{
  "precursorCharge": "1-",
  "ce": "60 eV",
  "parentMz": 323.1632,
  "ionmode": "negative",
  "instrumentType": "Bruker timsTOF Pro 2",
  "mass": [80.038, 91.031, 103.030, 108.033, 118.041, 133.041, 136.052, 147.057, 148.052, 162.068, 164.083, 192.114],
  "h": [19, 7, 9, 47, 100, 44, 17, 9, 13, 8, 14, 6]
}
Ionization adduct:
[M-H]-
Neutral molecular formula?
C17H20N6O
Translate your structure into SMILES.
CN(C)C(=O)c1c[nH]nc1C1CCCN(c2cccnc2C#N)C1
Any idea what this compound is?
3-[1-(2-cyanopyridin-3-yl)piperidin-3-yl]-N,N-dimethyl-1H-pyrazole-4-carboxamide
